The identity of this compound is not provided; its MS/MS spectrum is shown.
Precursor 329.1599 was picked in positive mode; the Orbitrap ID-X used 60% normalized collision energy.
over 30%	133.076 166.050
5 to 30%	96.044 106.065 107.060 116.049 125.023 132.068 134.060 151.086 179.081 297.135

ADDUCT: [M+H]+
NEUTRAL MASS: 328.1535
PRECURSOR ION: C17H21N4O3+
FRAGMENTS: 179.081 C9H11N2O2+; 166.050 C8H8NO3+; 151.086 C8H11N2O+; 133.076 C8H9N2+; 96.044 C5H6NO+
FORMULA: C17H20N4O3
RDBE: 10
GROUPS: amide, methoxy, aniline nitrogen, pyridine
SMILES: c1cccc(N2CC(N(C)C(=O)c3cn(C)c(=O)cc3OC)C2)n1
